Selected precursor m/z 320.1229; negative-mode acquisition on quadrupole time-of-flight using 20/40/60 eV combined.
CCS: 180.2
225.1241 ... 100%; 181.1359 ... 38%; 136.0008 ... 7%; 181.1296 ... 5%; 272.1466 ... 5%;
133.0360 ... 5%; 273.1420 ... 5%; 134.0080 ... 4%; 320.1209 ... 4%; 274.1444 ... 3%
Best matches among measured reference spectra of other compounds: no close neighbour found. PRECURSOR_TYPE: [M-H]-. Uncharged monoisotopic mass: 321.1300. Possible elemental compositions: C13H18F3N3O3 (+0.5 ppm), C9H20N7O4P (-3.9 ppm), C12H24N3O3PS (+8.0 ppm), C14H25FNO2PS (-8.1 ppm); 40 CHNOPSFCl formulas within 10 ppm. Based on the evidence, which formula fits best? C13H18F3N3O3. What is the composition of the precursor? C13H17F3N3O3-. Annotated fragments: 136.0008 C4HF3NO-. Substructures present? amide; tertiary amine; morpholine; trifluoromethyl. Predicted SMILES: C(=O)(NCC(C)CN1CCOCC1)c1conc1C(F)(F)F.
